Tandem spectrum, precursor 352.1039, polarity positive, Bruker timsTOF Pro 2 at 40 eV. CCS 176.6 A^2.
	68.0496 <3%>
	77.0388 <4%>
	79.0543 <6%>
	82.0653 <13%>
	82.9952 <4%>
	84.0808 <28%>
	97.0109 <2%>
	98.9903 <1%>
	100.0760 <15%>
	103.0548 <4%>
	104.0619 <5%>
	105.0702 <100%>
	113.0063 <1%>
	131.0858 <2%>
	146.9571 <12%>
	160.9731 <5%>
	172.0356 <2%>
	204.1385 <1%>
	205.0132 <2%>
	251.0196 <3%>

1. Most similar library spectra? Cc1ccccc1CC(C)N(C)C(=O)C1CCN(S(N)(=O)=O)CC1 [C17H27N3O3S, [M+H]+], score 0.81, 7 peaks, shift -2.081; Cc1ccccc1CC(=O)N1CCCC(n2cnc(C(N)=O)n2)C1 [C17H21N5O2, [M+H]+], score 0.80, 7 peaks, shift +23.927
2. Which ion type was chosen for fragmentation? [M+H]+
3. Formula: C17H21NO3S2
4. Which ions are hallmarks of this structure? 84.0808 = tetrahydropyridinium (piperidine type), 77.0388 = phenyl
5. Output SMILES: Cc1ccccc1COC1CCN(S(=O)(=O)c2ccsc2)CC1
